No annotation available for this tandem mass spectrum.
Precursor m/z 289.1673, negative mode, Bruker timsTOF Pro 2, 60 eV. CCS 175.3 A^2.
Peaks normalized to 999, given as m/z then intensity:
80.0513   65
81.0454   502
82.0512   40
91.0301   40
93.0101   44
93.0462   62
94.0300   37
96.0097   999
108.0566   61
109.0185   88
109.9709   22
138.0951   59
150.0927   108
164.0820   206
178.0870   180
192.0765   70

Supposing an [M-H]- ion, M works out to 289.1673 + 1.0073 = 290.1746 Da.
Candidates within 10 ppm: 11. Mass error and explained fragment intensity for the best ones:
C15H22N4O2 +1.0 ppm, 95%
C12H23FN4O3 -2.9 ppm, 78%
C13H27N2O3P -4.7 ppm, 74%
C8H19FN10O +6.4 ppm, 92%
C13H21F3N4 +9.5 ppm, 52%
Result: C15H22N4O2 explains the most MS/MS signal at +1.0 ppm, RDBE 7.
The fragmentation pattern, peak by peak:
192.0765 C9H10N3O2-, loss of C6H11N
178.0870 C10H12NO2-, loss of C5H9N3
164.0820 C8H10N3O-, loss of C7H11NO
150.0927 C9H12NO-, loss of C6H9N3O
96.0097 C4H2NO2-, loss of C11H19N3
81.0454 C4H5N2-, loss of C11H16N2O2
80.0513 C5H6N-, loss of C10H15N3O2
Product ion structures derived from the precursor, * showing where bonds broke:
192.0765 *C(=O)CC(*)C(=O)NCc1ccnn1C
178.0870 *C(=O)C1CC(=O)N(C2CCCC2)C1
150.0927 *C1CC(=O)N(C2CCCC2)C1
81.0454 *c1ccnn1C
Our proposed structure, Cn1nccc1CNC(=O)C1CC(=O)N(C2CCCC2)C1, matches the formula C15H22N4O2.
